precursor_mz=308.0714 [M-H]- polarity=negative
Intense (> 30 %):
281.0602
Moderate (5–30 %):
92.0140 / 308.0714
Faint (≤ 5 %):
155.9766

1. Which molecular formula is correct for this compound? C13H15N3O4S
2. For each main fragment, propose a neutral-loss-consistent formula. 281.0602 C12H13N2O4S-; 92.0140 C5H2NO-
3. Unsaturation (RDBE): 8
4. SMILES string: N#Cc1ccc(S(=O)(=O)N2CC(=O)NC3CCCCC32)o1
5. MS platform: Bruker timsTOF Pro 2
6. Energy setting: 20 eV
7. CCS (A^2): 168.1
